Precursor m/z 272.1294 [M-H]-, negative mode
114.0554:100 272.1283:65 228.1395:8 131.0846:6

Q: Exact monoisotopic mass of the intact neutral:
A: 273.1365
Q: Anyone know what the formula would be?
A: C16H19NO3
Q: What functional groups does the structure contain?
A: carboxylic acid, amide, benzene ring, pyrrolidine
Q: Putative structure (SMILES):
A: C(=O)(C1CCCc2ccccc21)N1CCC(C(=O)O)C1
Q: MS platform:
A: Bruker timsTOF Pro 2
Q: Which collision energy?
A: 20 eV
Q: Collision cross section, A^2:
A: 181.1
